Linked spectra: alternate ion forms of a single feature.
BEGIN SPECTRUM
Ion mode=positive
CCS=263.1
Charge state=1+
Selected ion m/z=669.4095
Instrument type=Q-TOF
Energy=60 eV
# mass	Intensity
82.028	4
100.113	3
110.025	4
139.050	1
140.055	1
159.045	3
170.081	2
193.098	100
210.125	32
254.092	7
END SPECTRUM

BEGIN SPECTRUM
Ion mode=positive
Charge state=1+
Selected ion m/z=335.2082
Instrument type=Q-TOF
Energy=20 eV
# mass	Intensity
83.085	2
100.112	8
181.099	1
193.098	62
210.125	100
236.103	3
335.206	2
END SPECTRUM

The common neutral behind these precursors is 334.2011 from 669.4095 as [2M+H]+; 334.2009 from 335.2082 as [M+H]+.
FORMULA: C17H26N4O3
FRAGMENTS: from the [2M+H]+ precursor, 210.125 C10H16N3O2+, 193.098 C10H13N2O2+, 110.025 C5H4NO2+, 100.113 C6H14N+, 82.028 C4H4NO+
SMILES: Cc1cc(C(=O)N2CCC(NC(=O)NC3CCCCC3)CC2)on1
